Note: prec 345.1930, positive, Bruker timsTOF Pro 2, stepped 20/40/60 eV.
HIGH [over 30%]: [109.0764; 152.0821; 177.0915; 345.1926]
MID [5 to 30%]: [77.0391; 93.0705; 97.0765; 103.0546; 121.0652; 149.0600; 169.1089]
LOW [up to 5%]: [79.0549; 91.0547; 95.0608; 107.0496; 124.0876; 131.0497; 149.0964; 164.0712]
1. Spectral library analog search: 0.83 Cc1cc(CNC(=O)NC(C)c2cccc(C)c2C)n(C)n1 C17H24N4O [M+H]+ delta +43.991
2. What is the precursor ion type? [M+H]+
3. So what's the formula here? C18H24N4O3
4. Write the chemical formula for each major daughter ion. 177.0915 C11H13O2+, 152.0821 C7H10N3O+, 149.0600 C9H9O2+, 121.0652 C8H9O+, 109.0764 C6H9N2+
5. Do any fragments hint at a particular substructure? 91.0547 = benzyl/tropylium, 77.0391 = phenyl
6. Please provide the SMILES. CCOc1ccc2c(c1)C(NC(=O)NCc1cc(C)nn1C)CCO2
